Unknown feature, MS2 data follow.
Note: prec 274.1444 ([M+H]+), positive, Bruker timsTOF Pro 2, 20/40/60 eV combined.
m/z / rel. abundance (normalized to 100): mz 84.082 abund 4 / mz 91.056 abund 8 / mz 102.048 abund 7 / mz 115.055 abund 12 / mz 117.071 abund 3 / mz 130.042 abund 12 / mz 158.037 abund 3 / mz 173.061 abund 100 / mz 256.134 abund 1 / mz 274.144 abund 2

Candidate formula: C16H19NO3
What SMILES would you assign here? CCc1ccc2occ(C(=O)N(C)C3(CO)CC3)c2c1
